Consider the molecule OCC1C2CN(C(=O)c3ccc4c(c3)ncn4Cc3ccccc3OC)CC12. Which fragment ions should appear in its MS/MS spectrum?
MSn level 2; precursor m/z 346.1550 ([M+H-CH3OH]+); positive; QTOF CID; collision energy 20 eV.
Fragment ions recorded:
mz,intensity
84.081,12
102.092,25
128.071,37
190.067,3
202.067,35
219.092,6
245.073,14
346.156,100
Ion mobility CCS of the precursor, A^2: 185.2
